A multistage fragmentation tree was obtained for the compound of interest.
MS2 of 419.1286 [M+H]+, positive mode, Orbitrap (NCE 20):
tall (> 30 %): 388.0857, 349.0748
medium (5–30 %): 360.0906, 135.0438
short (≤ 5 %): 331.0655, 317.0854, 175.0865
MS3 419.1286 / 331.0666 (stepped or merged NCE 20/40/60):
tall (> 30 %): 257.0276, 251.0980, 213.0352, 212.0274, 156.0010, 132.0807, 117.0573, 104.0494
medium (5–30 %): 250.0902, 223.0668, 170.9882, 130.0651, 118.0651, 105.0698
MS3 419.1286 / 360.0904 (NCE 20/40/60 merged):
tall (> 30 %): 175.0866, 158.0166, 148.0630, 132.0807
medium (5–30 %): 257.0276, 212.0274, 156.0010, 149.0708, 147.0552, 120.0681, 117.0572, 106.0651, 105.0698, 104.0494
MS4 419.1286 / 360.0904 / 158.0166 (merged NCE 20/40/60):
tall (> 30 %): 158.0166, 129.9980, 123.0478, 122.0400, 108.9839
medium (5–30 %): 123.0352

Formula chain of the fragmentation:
C20H21ClFN4O3+, minus C3H8N2O gives C17H13ClFN2O2+
C20H21ClFN4O3+, minus C2H5NO gives C18H16ClFN3O2+, minus C11H10N2O2 gives C7H6ClFN+
1. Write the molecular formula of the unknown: C20H20ClFN4O3
2. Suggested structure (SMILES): c1(NC2CCN(c3ccc(Cl)c(F)c3)C2=O)cccc(C(=O)NCC(=O)NC)c1
